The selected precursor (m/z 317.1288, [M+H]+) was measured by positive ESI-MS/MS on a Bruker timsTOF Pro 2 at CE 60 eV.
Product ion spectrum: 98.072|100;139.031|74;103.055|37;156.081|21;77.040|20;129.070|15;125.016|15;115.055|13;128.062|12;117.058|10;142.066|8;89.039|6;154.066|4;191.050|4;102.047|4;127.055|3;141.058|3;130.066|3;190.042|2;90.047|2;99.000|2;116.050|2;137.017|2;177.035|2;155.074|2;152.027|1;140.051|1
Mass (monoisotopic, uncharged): 316.1203
Which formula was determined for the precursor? C15H18ClN6+
Identify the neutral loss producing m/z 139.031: C7H10N6
What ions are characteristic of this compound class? 125.016 = chlorobenzyl, 77.040 = phenyl
Formula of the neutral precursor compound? C15H17ClN6
Annotation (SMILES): Cc1nc(C)n(Cc2cn(Cc3ccc(Cl)cc3C)nn2)n1
